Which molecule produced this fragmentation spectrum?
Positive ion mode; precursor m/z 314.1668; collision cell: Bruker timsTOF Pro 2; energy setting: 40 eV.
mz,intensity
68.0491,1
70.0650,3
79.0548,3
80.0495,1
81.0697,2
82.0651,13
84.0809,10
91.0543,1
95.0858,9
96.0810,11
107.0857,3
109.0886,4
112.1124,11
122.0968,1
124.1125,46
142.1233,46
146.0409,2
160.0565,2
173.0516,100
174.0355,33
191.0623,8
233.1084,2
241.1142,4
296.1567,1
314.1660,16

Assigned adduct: [M+H]+. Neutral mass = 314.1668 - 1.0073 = 313.1595 Da.
Mass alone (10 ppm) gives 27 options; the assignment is C18H20FN3O, error +1.5 ppm, RDBE 10.
Fragment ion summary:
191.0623 C10H8FN2O+, loss of C8H13N
174.0355 C10H5FNO+, loss of C8H16N2
173.0516 C10H6FN2+, loss of C8H15NO
124.1125 C8H14N+, loss of C10H7FN2O
112.1124 C7H14N+, loss of C11H7FN2O
96.0810 C6H10N+, loss of C12H11FN2O
95.0858 C7H11+, loss of C11H10FN3O
84.0809 C5H10N+, loss of C13H11FN2O; tetrahydropyridinium (piperidine type)
82.0651 C5H8N+, loss of C13H13FN2O
ID: CC1(NC(=O)c2cc(F)cc3cccnc23)CN2CCC1CC2  FORMULA: C18H20FN3O
